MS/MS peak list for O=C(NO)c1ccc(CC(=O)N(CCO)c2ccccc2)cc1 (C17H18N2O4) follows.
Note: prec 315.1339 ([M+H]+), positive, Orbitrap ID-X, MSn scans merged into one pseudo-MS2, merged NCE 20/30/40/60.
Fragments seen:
45.0335   6%
51.0229   17%
77.0384   20%
89.0384   10%
90.0462   20%
93.0572   20%
94.0650   8%
95.0490   20%
103.0541   8%
118.0412   23%
118.0650   13%
120.0806   100%
132.0443   26%
138.0913   70%
150.0549   22%
222.0762   6%
